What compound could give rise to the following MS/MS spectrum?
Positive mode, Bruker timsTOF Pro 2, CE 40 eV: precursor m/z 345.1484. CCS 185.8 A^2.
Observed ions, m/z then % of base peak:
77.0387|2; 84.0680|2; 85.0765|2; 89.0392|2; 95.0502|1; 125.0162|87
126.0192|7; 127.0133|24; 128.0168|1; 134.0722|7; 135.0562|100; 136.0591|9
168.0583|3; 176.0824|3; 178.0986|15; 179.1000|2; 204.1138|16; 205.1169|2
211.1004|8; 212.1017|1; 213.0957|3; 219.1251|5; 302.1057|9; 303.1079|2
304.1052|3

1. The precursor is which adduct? [M+H]+
2. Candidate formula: C18H21ClN4O
3. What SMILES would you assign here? O=C(c1n[nH]c2c1CCC2)N1CCN(Cc2ccccc2Cl)CC1
